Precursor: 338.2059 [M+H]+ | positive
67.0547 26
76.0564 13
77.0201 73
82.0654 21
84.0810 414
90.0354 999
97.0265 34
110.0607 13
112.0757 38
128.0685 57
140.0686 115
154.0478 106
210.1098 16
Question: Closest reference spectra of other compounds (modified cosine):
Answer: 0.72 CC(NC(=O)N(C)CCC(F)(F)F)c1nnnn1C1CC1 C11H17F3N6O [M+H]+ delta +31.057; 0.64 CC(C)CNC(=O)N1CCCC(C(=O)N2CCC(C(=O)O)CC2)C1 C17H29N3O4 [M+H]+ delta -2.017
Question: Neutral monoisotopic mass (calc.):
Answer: 337.1977
Question: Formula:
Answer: C15H26F3N3O2
Question: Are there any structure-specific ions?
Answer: 84.0810 = tetrahydropyridinium (piperidine type)
Question: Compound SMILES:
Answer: CC(C)CNC(=O)N1CCCC(C(=O)N(C)CCC(F)(F)F)C1
Question: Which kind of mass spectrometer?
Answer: Bruker timsTOF Pro 2
Question: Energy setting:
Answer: 60 eV
Question: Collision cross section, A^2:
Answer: 176.3
